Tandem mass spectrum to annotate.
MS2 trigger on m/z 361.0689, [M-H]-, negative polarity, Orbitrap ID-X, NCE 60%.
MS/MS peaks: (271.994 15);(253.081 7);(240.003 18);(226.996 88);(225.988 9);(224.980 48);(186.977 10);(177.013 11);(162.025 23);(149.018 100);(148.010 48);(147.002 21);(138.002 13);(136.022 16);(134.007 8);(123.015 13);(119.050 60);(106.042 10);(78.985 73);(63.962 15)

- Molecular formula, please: C17H18N2O3S2
- Proposed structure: COc1ccc(CCNc2nc3c(S(C)(=O)=O)cccc3s2)cc1
